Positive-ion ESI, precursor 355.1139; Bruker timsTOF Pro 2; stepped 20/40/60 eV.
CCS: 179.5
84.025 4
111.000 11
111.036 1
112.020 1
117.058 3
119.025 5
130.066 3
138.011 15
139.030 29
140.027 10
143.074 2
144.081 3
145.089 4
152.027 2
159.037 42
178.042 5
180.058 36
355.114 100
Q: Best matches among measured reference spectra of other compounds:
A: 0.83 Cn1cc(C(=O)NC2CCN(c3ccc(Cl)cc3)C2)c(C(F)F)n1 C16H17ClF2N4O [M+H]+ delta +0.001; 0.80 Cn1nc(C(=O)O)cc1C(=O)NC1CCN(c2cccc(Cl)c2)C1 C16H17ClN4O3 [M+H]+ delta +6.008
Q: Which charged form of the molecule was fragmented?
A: [M+H]+
Q: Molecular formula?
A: C16H17ClF2N4O
Q: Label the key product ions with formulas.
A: 144.081 C10H10N+, 138.011 C7H5ClN+, 130.066 C9H8N+, 119.025 C6H3N2O+, 111.000 C6H4Cl+
Q: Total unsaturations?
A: 9
Q: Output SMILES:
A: O=C(NC1CCN(c2ccc(Cl)cc2)C1)c1ccnn1CC(F)F
Q: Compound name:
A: N-[1-(4-chlorophenyl)pyrrolidin-3-yl]-1-(2,2-difluoroethyl)-1H-pyrazole-5-carboxamide
